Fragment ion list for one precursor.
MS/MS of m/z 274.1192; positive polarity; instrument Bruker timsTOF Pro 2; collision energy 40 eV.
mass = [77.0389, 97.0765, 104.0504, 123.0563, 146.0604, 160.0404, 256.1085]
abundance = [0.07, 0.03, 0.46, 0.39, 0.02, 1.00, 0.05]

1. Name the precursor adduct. [M+H]+
2. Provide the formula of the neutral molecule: C14H15N3O3
3. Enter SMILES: Cc1ccc(NC(=O)c2cc(C)nn2C)c(C(=O)O)c1
